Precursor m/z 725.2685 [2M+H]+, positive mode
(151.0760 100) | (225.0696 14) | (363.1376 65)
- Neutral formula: C18H22N2O4S
- Groups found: methoxy, aniline nitrogen, sulfonamide, benzene ring
- SMILES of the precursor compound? COc1ccc(OC)c(CNc2cccc(S(=O)(=O)NC3CC3)c2)c1
- Which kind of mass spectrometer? Bruker timsTOF Pro 2
- Energy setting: 20 eV
- Collision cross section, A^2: 253.0
